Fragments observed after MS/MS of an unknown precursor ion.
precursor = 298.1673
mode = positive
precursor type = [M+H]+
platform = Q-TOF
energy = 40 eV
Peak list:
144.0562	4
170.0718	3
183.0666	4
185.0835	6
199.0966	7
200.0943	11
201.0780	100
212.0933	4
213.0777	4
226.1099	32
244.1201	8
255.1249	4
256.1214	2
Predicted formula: C16H19N5O
Q: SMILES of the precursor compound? Cc1nc2c3ccccc3nc(N(CCO)CC3CC3)n2n1
